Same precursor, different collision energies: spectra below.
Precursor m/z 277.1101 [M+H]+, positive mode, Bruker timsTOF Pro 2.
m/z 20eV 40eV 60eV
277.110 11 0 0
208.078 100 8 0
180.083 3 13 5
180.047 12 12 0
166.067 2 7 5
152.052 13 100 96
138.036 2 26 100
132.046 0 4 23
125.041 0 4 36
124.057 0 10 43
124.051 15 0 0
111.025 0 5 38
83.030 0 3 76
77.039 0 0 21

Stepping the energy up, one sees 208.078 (C11H11FNO2+) lose its lead to 138.036 (C7H5FNO+).
{"fragments": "208.078 C11H11FNO2+, 180.083 C10H11FNO+, 180.047 C9H7FNO2+, 152.052 C8H7FNO+, 138.036 C7H5FNO+, 125.041 C7H6FO+, 124.057 C7H7FN+, 111.025 C6H4FO+", "formula": "C13H13FN4O2", "name": "1-(5-fluoro-3,4-dihydro-2H-1,4-benzoxazin-4-yl)-3-(1H-1,2,3-triazol-1-yl)propan-1-one", "smiles": "O=C(CCn1ccnn1)N1CCOc2cccc(F)c21"}
